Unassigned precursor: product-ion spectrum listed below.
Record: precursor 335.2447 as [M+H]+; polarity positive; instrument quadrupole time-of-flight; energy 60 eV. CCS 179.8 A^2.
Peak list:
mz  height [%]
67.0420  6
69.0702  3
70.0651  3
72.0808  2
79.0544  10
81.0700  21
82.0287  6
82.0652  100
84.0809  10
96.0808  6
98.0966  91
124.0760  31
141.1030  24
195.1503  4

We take [M+H]+, so the intact neutral weighs 335.2447 - 1.0073 = 334.2374 Da.
The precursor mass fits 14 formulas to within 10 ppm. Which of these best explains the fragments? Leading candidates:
C11H30N10S -0.4 ppm, 92%
C18H30N4O2 +1.6 ppm, 100%
C11H27FN10O +6.3 ppm, 100%
Fragment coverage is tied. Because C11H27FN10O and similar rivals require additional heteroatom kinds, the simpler C18H30N4O2 is chosen (+1.6 ppm; RDBE 6).
So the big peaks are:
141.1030 C7H13N2O+, loss of C11H18N2O
124.0760 C7H10NO+, loss of C11H21N3O
98.0966 C6H12N+, loss of C12H19N3O2
82.0652 C5H8N+, loss of C13H23N3O2
81.0700 C6H9+, loss of C12H22N4O2
Q: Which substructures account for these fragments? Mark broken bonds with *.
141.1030 *NC(C)c1c(C)noc1C
124.0760 *C(C)c1c(C)noc1C
82.0652 *C(*)N1CCCC1
The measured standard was N-[1-(3,5-dimethyl-1,2-oxazol-4-yl)ethyl]-3-(pyrrolidin-1-yl)azepane-1-carboxamide (C18H30N4O2), SMILES Cc1noc(C)c1C(C)NC(=O)N1CCCCC(N2CCCC2)C1.
